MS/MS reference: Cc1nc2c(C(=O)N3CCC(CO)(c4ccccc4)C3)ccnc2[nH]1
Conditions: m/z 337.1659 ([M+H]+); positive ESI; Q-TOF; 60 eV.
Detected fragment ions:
132.0563,100.0 "C7H6N3+";105.0455,30.1;160.0511,19.1 "C8H6N3O+";91.0296,16.0;92.0371,6.6;91.0552,2.8 "C7H7+";78.0344,2.4 "C5H4N+"
